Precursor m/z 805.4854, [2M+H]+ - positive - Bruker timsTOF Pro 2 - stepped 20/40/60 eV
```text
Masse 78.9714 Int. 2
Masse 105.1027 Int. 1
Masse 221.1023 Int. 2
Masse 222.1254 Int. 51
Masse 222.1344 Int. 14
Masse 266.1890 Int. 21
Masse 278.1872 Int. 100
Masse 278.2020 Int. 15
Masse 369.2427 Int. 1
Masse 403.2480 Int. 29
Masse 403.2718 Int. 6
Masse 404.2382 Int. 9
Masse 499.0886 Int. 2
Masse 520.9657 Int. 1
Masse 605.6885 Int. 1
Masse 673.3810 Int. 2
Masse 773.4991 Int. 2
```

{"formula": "C20H30N6O3", "precursor_ion": "C40H61N12O6+", "fragments": "278.1872 C15H24N3O2+, 222.1254 C11H16N3O2+", "smiles": "O=C(NCC1CC(=O)N(C(C)(C)C)C1c1cnn(CCOC)c1)c1c[nH]c(C)n1"}
